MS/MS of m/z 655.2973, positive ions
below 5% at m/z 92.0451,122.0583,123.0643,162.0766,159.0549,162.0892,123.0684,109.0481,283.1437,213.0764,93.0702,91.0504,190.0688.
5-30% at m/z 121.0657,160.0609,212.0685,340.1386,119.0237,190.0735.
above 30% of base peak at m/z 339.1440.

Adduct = [2M+Na]+
Formula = C16H20N4O3
Precursor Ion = C32H40N8NaO6+
Fragments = 122.0583 C5H9NNaO+, 121.0657 C8H9O+
Smiles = COc1ccccc1Cn1cc(C(=O)N2CCC(OC)C2)nn1
Instrument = Bruker timsTOF Pro 2
Collision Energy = 60 eV
Ccs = 273.7
